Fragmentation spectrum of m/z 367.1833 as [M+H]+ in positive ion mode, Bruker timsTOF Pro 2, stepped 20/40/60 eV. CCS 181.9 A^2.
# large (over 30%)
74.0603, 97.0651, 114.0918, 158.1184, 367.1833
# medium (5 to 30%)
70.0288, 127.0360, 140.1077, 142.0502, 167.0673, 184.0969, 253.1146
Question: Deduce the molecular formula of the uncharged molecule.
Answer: C19H24F2N2O3
Question: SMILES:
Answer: CC1OCCC12CN(C(=O)NCC1(c3ccc(F)cc3F)CC1)CCO2
